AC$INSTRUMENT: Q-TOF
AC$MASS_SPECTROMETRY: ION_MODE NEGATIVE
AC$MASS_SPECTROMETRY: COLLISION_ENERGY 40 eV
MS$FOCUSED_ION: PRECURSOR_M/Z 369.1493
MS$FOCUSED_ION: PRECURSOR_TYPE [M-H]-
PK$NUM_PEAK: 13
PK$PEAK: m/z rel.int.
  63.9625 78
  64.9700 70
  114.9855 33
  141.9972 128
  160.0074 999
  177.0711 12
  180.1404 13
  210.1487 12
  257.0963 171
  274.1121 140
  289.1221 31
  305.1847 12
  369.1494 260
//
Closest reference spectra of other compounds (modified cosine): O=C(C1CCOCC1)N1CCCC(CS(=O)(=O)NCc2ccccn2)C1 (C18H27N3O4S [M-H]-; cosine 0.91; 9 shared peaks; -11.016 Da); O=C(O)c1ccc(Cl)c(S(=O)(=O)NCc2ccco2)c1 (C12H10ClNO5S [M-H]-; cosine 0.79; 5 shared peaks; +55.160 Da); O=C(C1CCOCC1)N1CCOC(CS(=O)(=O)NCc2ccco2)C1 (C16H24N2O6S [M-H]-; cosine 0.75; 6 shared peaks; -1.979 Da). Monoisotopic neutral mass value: 370.1562. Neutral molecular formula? C17H26N2O5S. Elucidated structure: O=C(C1CCOCC1)N1CCCC(CS(=O)(=O)NCc2ccco2)C1.
